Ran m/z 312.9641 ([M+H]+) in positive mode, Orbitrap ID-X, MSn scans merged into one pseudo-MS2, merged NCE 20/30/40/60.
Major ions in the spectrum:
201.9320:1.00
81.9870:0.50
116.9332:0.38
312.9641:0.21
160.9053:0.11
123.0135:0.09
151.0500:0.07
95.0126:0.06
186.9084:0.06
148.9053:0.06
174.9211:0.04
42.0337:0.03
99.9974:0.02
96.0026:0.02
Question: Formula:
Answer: C11H9BrN2O2S
Question: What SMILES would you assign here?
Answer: CC(=NNC(=O)c1ccco1)c1ccc(Br)s1
